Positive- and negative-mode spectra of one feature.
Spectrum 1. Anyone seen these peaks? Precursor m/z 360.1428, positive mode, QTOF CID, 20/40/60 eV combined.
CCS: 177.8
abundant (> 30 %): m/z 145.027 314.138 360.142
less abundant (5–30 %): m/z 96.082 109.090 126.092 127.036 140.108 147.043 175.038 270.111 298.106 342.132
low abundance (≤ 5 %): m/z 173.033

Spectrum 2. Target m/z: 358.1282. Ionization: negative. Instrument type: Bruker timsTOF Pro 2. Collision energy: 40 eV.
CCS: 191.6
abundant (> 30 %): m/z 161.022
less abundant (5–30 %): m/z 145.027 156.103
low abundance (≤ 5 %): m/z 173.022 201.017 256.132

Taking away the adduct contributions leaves 359.1355 from 360.1428 as [M+H]+; 359.1355 from 358.1282 as [M-H]-.
Molecular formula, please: C17H20F3NO4
Fragment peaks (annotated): from the [M+H]+ precursor, 342.132 C17H19F3NO3+, 314.138 C16H19F3NO2+, 175.038 C8H6F3O+, 145.027 C7H4F3+, 140.108 C8H14NO+
SMILES: O=C(O)CCC1CCCN(C(=O)COc2cccc(C(F)(F)F)c2)C1
